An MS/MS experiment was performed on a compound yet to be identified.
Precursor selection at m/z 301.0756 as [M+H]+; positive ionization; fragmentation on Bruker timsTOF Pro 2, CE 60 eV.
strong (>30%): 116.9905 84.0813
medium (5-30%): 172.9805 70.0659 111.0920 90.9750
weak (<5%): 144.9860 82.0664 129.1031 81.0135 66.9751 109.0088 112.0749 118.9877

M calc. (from [M+H]+): 301.0756 - 1.0073 = 300.0683 Da
Neutral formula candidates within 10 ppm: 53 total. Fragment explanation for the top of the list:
C13H14ClFN2O3 +2.1 ppm, 100%
C12H14FN2O4P +2.7 ppm, 100%
C15H13N2O3P +6.5 ppm, 99%
The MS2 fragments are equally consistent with C13H14ClFN2O3 and with C12H14FN2O4P; C13H14ClFN2O3 is the formula (+2.1 ppm, RDBE 7).
Key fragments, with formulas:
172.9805 C7H3ClFO2+, loss of C6H12N2O
144.9860 C6H3ClFO+, loss of C7H12N2O2
116.9905 C5H3ClF+, loss of C8H12N2O3
111.0920 C6H11N2+, loss of C7H4ClFO3
84.0813 C5H10N+, loss of C8H5ClFNO3; tetrahydropyridinium (piperidine type)
82.0664 C5H8N+, loss of C8H7ClFNO3
70.0659 C4H8N+, loss of C9H7ClFNO3
Fragment-to-structure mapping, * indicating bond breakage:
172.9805 *C(=O)c1cc(F)cc(Cl)c1O
144.9860 *c1cc(F)cc(Cl)c1O
70.0659 *CCCN(*)C
Best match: CN1CCCC(NC(=O)c2cc(F)cc(Cl)c2O)C1=O [C13H14ClFN2O3]
